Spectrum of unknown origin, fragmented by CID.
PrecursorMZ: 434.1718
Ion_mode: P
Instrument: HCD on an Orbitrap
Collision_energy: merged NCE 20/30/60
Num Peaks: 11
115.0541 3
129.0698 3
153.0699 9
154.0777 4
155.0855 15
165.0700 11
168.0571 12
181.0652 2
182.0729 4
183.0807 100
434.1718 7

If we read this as [M+H]+, the neutral should be 434.1718 - 1.0073 = 433.1645 Da.
formula_candidates=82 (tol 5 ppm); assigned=C24H23N3O5; error=+1.7 ppm; rdbe=15
Fragment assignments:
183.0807 C13H11O+, loss of C11H13N3O4
182.0729 C13H10O+, loss of C11H14N3O4
168.0571 C12H8O+, loss of C12H16N3O4
165.0700 C13H9+, loss of C11H15N3O5
155.0855 C12H11+, loss of C12H13N3O5
154.0777 C12H10+, loss of C12H14N3O5
153.0699 C12H9+, loss of C12H15N3O5
What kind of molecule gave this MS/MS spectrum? Diphenylethers
The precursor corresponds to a C24H23N3O5 species with structure N1(C(=O)Oc2ccc([N+](=O)[O-])cc2)CCN(Cc2cccc(Oc3ccccc3)c2)CC1.
